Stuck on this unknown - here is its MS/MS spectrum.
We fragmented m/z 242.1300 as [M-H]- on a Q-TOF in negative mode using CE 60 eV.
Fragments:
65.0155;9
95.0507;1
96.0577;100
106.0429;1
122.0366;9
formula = C14H17N3O
smiles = c1(C)cc(NC(=O)CCCc2ccccc2)[nH]n1
name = N-(3-methyl-1H-pyrazol-5-yl)-4-phenylbutanamide
